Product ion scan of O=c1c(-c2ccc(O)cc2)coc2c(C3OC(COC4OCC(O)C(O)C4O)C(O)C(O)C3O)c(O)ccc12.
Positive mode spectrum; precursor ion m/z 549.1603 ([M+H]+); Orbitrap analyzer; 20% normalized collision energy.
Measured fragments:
strong (>30%): 549.160 417.118
medium (5-30%): 399.107 297.076
weak (<5%): 381.096
